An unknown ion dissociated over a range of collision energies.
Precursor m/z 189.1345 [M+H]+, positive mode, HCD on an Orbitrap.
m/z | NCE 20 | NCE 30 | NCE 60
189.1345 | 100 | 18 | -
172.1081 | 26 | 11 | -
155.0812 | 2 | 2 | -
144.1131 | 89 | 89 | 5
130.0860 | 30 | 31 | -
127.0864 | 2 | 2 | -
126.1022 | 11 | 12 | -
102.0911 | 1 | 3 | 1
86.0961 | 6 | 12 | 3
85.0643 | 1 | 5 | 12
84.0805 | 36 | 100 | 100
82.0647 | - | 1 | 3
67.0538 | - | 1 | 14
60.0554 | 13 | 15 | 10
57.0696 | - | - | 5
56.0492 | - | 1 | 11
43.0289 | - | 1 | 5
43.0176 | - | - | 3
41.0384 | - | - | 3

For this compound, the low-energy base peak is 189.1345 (C7H17N4O2+) and the high-energy base peak is 84.0805 (C5H10N+).
- Annotated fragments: 172.1081 C7H14N3O2+, 144.1131 C6H14N3O+, 130.0860 C6H12NO2+, 126.1022 C6H12N3+, 86.0961 C5H12N+, 85.0643 C5H9O+, 84.0805 C5H10N+, 67.0538 C5H7+
- Neutral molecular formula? C7H16N4O2
- Chemical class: Carboxylic acids and derivatives / Amino acids, peptides, and analogues
- Which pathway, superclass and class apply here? Amino acids and Peptides / Small peptides / Aminoacids
- Candidate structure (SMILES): NC(N)=NCCCCC(N)C(=O)O
- State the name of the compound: L-Homoarginine
- Where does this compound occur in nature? Lathyrus tingitanus, Lathyrus sativus, Lathyrus cicera
